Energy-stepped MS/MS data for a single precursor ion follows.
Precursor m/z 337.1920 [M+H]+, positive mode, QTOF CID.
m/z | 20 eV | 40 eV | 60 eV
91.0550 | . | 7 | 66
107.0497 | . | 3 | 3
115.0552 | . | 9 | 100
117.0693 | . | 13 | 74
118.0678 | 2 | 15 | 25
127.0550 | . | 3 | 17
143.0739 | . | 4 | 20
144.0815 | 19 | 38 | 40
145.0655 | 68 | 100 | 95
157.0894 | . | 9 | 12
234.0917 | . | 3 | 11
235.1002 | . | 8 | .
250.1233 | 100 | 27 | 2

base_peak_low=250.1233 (C17H16NO+); base_peak_high=115.0552 (C9H7+)
fragments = 250.1233 C17H16NO+; 234.0917 C16H12NO+; 157.0894 C11H11N+; 145.0655 C10H9O+; 144.0815 C10H10N+; 143.0739 C10H9N+; 127.0550 C10H7+; 117.0693 C9H9+
formula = C21H24N2O2
smiles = C1=C(CNc2ccccc2CN2CCOCC2)COc2ccccc21
name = N-[(2H-chromen-3-yl)methyl]-2-[(morpholin-4-yl)methyl]aniline
